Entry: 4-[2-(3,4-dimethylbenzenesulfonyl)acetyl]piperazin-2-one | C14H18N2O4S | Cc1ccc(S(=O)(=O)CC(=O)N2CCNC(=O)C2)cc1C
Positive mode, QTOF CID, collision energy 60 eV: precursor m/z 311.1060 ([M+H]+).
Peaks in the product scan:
- intense (above 30% of base peak): 105.0705 [C8H9+] / 103.0544 [C8H7+] / 79.0544 / 77.0387 [C6H5+]
- moderate (5-30%): 101.0723 [C4H9N2O+] / 72.0445 [C3H6NO+] / 91.0543 [C7H7+] / 99.0561 [C4H7N2O+] / 85.0530 [C4H7NO+]
- faint (below 5%): 153.0364 [C8H9OS+] / 133.0750 / 154.0399 / 73.0760 [C3H9N2+] / 104.0633 [C8H8+]
